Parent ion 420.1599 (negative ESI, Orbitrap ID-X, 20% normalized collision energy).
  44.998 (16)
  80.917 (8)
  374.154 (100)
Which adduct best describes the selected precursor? [M+HCOO]-
Give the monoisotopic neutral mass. 375.1617
Formulas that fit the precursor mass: C19H25N3O3S (+0.1 ppm), C20H18FN7 (+2.5 ppm), C24H22FNO2 (-4.7 ppm); 44 CHNOPSFCl formulas within 5 ppm
What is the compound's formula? C19H25N3O3S
Top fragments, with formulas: 374.154 C19H24N3O3S-
Connectivity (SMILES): CN(C)S(=O)(=O)c1ccc(NCC2(c3ccccc3)CCOCC2)nc1
What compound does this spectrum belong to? N,N-dimethyl-6-{[(4-phenyloxan-4-yl)methyl]amino}pyridine-3-sulfonamide
